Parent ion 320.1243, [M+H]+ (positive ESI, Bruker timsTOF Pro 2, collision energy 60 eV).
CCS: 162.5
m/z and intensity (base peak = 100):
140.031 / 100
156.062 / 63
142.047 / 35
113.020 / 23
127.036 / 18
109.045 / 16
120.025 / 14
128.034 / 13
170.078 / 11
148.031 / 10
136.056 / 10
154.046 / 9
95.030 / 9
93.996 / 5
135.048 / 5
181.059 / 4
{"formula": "C13H19F2N3O2S", "smiles": "CNS(=O)(=O)N1CCN(c2ccc(F)cc2F)CCC1C"}
